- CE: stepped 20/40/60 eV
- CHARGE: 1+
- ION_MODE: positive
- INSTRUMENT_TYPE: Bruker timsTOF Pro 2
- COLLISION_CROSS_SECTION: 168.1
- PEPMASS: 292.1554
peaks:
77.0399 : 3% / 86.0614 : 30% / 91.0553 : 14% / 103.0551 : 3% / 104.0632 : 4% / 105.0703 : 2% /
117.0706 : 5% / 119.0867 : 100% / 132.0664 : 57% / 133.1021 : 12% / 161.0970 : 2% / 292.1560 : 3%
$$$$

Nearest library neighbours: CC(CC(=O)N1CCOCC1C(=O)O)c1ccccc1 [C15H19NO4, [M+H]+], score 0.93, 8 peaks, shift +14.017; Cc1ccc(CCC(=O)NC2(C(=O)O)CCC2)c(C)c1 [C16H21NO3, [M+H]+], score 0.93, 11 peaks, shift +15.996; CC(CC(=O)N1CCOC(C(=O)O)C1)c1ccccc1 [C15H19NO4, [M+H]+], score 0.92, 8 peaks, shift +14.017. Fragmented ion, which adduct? [M+H]+. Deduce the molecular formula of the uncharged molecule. C16H21NO4. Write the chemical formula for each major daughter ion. 132.0664 C5H10NO3+, 119.0867 C9H11+, 86.0614 C4H8NO+. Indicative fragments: 91.0553 = benzyl/tropylium; 77.0399 = phenyl. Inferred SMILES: C(CC(=O)N1CCOCC1C(=O)O)c1ccc(C)cc1C.
